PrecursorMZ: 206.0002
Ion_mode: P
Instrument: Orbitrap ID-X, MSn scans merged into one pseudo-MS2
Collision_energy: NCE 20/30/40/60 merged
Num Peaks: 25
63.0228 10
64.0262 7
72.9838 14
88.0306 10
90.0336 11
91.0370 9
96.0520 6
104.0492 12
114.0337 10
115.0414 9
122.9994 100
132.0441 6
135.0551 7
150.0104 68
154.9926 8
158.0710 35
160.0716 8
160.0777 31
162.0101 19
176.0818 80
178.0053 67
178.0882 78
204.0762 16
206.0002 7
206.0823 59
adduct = [M+H-H2O]+
neutral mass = 223.0036
candidate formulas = C10H6ClNO3 (-0.6 ppm), C8H2FN3O4 (+2.5 ppm), C6H7FNO5P (-4.9 ppm); 11 CHNOPSFCl formulas within 5 ppm
formula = C10H6ClNO3
smiles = Clc1ccc2[nH]cc(C(=O)O)c(=O)c2c1
name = 6-Chloro-4-hydroxyquinoline-3-carboxylic acid
